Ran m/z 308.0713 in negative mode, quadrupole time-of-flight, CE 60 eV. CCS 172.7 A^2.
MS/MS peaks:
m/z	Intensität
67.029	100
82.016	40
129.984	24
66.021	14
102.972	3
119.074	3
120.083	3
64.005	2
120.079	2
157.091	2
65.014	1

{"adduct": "[M-H]-", "formula": "C13H15N3O4S", "smiles": "C(=O)(OC)c1cc(NS(=O)(=O)c2cn[nH]c2)cc(C)c1C"}
